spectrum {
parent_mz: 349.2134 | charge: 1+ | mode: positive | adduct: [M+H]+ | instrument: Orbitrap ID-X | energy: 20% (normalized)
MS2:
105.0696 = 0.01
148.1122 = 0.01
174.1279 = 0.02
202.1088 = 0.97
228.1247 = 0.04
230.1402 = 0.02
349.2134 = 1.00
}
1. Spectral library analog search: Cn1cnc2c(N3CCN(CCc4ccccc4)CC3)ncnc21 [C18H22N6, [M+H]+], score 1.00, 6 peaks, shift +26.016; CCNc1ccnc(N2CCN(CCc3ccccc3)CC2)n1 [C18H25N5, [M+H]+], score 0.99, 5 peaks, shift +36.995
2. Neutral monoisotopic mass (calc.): 348.2062
3. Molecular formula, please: C20H24N6
4. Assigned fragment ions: 228.1247 C12H14N5+, 202.1088 C10H12N5+
5. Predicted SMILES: c1(CCN2CCN(c3cc(-n4cccn4)nc(C)n3)CC2)ccccc1
